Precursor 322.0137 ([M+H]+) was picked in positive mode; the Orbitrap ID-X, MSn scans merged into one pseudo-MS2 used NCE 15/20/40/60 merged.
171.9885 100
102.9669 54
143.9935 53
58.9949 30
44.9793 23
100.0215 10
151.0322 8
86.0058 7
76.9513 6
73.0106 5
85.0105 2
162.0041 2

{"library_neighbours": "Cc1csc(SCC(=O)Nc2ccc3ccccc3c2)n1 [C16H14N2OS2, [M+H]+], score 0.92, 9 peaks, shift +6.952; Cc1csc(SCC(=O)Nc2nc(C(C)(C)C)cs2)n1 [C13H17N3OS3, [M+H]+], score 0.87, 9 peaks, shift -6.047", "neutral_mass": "321.0064", "formula": "C13H11N3OS3", "fragments": "171.9885 C6H6NOS2+; 143.9935 C5H6NS2+; 100.0215 C4H6NS+; 58.9949 C2H3S+; 44.9793 CHS+", "smiles": "Cc1csc(SCC(=O)Nc2nc3ccccc3s2)n1"}
